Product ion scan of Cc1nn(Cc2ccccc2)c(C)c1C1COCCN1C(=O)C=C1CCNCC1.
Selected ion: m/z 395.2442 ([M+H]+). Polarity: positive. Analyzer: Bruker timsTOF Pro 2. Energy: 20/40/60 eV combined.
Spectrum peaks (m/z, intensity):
over 30% at m/z 209.129 [C11H17N2O2+], 187.123 [C12H15N2+], 180.102 [C10H14NO2+], 124.076 [C7H10NO+], 91.054 [C7H7+].
5 to 30% at m/z 395.243 [C23H31N4O2+], 229.132 [C14H17N2O+], 150.091 [C9H12NO+], 138.090 [C8H12NO+], 96.082 [C6H10N+], 95.050 [C6H7O+], 86.060 [C4H8NO+].
up to 5% at m/z 167.118 [C9H15N2O+], 122.096 [C8H12N+], 122.061 [C7H8NO+], 84.044 [C4H6NO+].
